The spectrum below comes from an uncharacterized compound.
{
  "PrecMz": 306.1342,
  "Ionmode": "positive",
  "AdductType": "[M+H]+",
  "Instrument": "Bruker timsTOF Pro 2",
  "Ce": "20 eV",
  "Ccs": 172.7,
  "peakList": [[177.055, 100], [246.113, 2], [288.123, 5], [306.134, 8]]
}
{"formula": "C16H19NO5", "groups": "carboxylic acid; amide; benzene ring; pyrrolidine", "smiles": "C(=O)(c1ccc2c(c1)OCCCO2)N1CCCC1CC(=O)O"}
